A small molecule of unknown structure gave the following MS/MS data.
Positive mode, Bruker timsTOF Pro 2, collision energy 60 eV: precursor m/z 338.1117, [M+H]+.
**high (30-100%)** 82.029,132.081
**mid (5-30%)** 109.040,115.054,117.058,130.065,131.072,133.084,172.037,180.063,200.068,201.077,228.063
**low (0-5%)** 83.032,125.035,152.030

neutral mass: 337.1038
precursor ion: C16H15F3N3O2+
formula: C16H14F3N3O2
smiles: COc1cc(C(=O)N2CCC(C(F)(F)F)c3ccccc32)ncn1
